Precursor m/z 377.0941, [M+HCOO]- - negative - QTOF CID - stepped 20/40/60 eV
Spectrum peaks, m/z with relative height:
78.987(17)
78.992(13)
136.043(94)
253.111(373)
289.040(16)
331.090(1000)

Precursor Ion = C15H22ClN2O5S-
Formula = C14H21ClN2O3S
Groups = amide, sulfonamide, benzene ring, aryl chloride
Smiles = CC(C)N(CCCNC(=O)c1ccccc1Cl)S(C)(=O)=O
